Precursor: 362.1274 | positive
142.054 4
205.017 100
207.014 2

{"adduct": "[M+H]+", "candidate_formulas": "C18H20ClN3O3 (+2.2 ppm), C11H17ClFN9O2 (+6.5 ppm), C13H22F3NO5S (+8.4 ppm); 89 CHNOPSFCl formulas within 10 ppm", "formula": "C18H20ClN3O3", "precursor_ion": "C18H21ClN3O3+", "smiles": "O=C(O)CCC1CCCN(C(=O)c2ccn(-c3cccc(Cl)c3)n2)C1", "name": "3-{1-[1-(3-chlorophenyl)-1H-pyrazole-3-carbonyl]piperidin-3-yl}propanoic acid", "instrument": "Bruker timsTOF Pro 2", "collision_energy": "40 eV", "ccs": "187.8"}
